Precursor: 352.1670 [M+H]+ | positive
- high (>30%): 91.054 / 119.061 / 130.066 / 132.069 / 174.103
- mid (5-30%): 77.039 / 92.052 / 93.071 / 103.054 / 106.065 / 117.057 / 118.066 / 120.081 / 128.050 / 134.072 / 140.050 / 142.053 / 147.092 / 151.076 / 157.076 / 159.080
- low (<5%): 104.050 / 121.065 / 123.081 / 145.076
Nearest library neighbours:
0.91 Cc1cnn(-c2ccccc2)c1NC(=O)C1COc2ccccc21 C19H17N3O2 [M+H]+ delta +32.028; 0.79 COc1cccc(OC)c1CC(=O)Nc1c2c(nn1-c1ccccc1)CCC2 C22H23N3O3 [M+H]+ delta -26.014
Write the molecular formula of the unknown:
C20H21N3O3
Molecular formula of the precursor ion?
C20H22N3O3+
Predicted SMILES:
COc1cccc(OC)c1CC(=O)Nc1c(C)cnn1-c1ccccc1
Instrument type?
Bruker timsTOF Pro 2
CE:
60 eV
CCS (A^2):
179.3
